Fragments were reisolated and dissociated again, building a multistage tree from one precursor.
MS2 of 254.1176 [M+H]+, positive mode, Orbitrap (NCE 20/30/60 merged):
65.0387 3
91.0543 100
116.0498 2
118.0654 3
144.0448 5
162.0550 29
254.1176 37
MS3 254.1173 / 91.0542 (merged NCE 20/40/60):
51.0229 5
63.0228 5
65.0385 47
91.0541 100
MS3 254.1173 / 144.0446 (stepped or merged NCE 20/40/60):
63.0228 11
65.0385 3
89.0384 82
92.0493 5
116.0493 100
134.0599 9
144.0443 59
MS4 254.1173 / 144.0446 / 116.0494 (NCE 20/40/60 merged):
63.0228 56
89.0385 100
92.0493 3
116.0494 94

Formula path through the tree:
C16H16NO2+, minus C9H9NO2 gives C7H7+
C16H16NO2+, minus C7H10O gives C9H6NO+, minus CO gives C8H6N+
Q: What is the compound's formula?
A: C16H15NO2
Q: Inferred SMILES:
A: O=C(O)c1cccc2c1CN(Cc1ccccc1)C2
